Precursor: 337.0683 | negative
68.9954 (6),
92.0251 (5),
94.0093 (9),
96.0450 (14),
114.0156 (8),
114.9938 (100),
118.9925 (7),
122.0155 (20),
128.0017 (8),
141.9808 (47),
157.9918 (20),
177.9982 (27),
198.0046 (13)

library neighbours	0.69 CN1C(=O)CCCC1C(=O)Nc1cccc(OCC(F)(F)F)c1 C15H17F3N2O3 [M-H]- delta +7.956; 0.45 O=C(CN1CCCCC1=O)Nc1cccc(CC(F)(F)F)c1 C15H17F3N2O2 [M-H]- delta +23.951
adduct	[M-H]-
neutral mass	338.0757
candidate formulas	C10H11ClN10O2 (+0.2 ppm), C12H14ClF3N4O2 (-0.5 ppm), C10H19ClN6OS2 (+1.6 ppm), C15H13ClF2N4O (+2.9 ppm), C15H12F6O2 (+4.2 ppm); 53 CHNOPSFCl formulas within 5 ppm
formula	C12H14ClF3N4O2
precursor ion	C12H13ClF3N4O2-
fragments	198.0046 C5H4ClF3N3-; 177.9982 C5H3ClF2N3-; 141.9808 C4HClN3O-; 128.0017 C4H3ClN3-; 96.0450 C5H6NO-
smiles	O=C(CC1CCCC(=O)N1)Nc1nn(CC(F)(F)F)cc1Cl
instrument	Orbitrap ID-X
collision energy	60% (normalized)
